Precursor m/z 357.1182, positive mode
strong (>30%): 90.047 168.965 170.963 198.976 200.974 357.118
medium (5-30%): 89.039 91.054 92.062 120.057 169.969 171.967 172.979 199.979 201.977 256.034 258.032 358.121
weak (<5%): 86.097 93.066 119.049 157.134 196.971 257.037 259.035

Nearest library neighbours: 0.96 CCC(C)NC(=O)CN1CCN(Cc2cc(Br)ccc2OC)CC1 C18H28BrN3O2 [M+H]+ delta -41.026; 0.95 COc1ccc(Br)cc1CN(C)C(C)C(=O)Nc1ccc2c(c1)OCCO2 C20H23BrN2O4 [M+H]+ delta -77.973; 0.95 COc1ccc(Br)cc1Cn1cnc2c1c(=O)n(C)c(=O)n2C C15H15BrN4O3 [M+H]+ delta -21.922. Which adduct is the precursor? [M+H]+. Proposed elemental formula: C16H25BrN2O2. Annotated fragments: 198.976 C8H8BrO+, 168.965 C7H6Br+, 90.047 C7H6+. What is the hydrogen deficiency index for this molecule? 5. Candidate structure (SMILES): COc1ccc(Br)cc1CN(C)C(C)C(=O)NCC(C)C. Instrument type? Bruker timsTOF Pro 2. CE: stepped 20/40/60 eV. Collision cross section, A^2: 179.2.
